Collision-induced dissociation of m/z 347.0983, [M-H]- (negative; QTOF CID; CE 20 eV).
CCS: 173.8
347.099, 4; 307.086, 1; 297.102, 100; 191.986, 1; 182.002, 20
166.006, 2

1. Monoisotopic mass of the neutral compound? 348.1052
2. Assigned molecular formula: C15H19ClF2N2O3
3. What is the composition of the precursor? C15H18ClF2N2O3-
4. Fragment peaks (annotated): 297.102 C14H18ClN2O3-; 182.002 C8H5ClNO2-
5. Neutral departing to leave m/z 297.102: CF2
6. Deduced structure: CCC1COCCN1C(=O)NCc1cc(Cl)ccc1OC(F)F
7. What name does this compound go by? N-{[5-chloro-2-(difluoromethoxy)phenyl]methyl}-3-ethylmorpholine-4-carboxamide
